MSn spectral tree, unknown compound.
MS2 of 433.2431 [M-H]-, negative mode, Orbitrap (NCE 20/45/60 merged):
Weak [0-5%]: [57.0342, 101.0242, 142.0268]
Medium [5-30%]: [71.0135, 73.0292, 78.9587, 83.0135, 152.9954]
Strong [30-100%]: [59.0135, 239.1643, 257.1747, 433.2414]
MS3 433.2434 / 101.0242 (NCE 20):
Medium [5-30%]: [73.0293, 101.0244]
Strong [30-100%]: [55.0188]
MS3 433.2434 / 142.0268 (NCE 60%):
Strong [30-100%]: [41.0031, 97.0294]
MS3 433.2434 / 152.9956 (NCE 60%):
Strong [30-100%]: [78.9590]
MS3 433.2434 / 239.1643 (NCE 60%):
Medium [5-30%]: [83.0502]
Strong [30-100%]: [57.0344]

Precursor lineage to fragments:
C21H37O9-, minus C17H32O6 gives C4H5O3-
C21H37O9-, minus C15H31O5 gives C6H6O4-
C21H37O9-, minus C7H14O6 gives C14H23O3-
1. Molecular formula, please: C21H38O9
2. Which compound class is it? Fatty Acyls / Fatty acyl glycosides
3. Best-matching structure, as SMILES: COCC1OC(OC(CCCCCC(C)=O)CCCCCC(=O)O)C(O)C(O)C1O
4. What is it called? 13-oxo-7-[3,4,5-trihydroxy-6-(methoxymethyl)oxan-2-yl]oxytetradecanoic acid
